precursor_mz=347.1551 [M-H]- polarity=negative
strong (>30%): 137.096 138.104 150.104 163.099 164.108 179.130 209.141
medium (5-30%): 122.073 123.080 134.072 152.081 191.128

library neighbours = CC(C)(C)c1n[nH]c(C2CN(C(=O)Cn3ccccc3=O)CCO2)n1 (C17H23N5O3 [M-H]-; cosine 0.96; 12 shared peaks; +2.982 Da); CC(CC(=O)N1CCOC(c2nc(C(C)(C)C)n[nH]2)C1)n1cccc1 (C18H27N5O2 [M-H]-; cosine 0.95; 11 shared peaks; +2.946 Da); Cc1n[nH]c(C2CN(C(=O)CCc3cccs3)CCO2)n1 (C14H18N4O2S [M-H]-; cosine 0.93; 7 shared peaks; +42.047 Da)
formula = C17H24N4O2S
fragments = 209.141 C10H17N4O-; 179.130 C9H15N4-; 163.099 C8H11N4-; 150.104 C8H12N3-; 138.104 C7H12N3-; 134.072 C7H8N3-; 122.073 C6H8N3-
groups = amide, morpholine, thiophene
smiles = CC(C)(C)c1n[nH]c(C2CN(C(=O)CCc3cccs3)CCO2)n1
instrument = Bruker timsTOF Pro 2
collision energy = 60 eV
ccs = 185.6
